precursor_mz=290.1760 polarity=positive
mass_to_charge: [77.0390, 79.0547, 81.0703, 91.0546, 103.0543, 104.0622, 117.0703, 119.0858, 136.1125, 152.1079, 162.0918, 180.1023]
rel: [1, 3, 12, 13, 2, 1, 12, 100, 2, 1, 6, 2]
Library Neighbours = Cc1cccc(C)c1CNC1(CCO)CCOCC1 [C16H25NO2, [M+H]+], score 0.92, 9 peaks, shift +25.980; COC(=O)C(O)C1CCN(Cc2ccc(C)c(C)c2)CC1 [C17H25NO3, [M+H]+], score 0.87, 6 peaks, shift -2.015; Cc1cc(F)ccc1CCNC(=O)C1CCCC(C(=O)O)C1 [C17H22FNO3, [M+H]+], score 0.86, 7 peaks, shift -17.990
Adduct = [M+H]+
Formula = C17H23NO3
Precursor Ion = C17H24NO3+
Fragments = 162.0918 C10H12NO+, 119.0858 C9H11+, 117.0703 C9H9+, 91.0546 C7H7+, 81.0703 C6H9+
Smiles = Cc1ccccc1CCNC(=O)C1CCCC(C(=O)O)C1
Instrument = Bruker timsTOF Pro 2
Collision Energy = 40 eV
Ccs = 167.8
